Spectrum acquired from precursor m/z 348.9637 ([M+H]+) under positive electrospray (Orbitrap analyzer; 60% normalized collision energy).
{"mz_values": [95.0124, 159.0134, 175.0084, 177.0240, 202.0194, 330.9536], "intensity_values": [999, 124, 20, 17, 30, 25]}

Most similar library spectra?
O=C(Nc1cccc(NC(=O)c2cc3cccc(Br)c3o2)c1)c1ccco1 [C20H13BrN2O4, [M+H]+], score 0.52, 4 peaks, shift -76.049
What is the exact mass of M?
347.9568
Provide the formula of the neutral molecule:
C14H9BrN2O2S
Deduce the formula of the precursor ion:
C14H10BrN2O2S+
Which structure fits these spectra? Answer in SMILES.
O=C(Nc1nc(-c2ccc(Br)cc2)cs1)c1ccco1
